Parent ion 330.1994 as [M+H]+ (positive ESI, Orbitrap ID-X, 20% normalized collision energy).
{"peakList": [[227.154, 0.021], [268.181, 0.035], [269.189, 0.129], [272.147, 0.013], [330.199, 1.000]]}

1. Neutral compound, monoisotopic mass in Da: 329.1926
2. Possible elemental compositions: C11H23N9O3 (-0.8 ppm), C19H27N3S (-1.4 ppm), C16H25F2N3O2 (+1.9 ppm); 13 CHNOPSFCl formulas within 5 ppm
3. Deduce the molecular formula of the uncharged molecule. C19H27N3S
4. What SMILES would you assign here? CCSC1=NC2(CCNCC2)N=C1c1ccc(C(C)(C)C)cc1
